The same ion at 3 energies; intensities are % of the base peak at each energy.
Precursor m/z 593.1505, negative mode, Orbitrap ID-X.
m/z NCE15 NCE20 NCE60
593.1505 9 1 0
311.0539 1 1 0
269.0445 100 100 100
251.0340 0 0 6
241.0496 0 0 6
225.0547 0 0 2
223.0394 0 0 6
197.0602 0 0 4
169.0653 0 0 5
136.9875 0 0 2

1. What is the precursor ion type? [M-H]-
2. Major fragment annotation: 269.0445 C15H9O5-
3. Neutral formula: C27H30O15
4. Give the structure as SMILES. OC1C(Oc2cc3oc(-c4ccccc4)cc(=O)c3c(O)c2O)OC(COC2OC(CO)C(O)C(O)C2O)C(O)C1O
5. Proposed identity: Oroxin B
